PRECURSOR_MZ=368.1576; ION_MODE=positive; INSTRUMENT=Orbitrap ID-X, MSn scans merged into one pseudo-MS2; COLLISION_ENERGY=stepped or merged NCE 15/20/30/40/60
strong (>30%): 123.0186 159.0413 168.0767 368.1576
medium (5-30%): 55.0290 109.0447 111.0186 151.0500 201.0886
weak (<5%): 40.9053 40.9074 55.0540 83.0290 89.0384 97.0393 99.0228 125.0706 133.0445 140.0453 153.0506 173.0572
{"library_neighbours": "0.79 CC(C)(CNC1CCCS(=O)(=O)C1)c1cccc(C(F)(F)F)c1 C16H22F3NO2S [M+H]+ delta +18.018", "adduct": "[M+H]+", "candidate_formulas": "C17H31Cl2NOS (0.0 ppm), C18H20F3N3O2 (-1.2 ppm), C13H26N3O7P (-1.4 ppm), C21H19F2N3O (+1.9 ppm), C13H18FN9O3 (-3.7 ppm); 36 CHNOPSFCl formulas within 5 ppm", "formula": "C18H20F3N3O2", "groups": "amide; benzene ring; pyrazole; trifluoromethyl", "smiles": "CC(C)C(NC(=O)c1cnn2c1OCCC2)c1cccc(C(F)(F)F)c1", "name": "N-{2-methyl-1-[3-(trifluoromethyl)phenyl]propyl}-5H,6H,7H-pyrazolo[3,2-b][1,3]oxazine-3-carboxamide"}
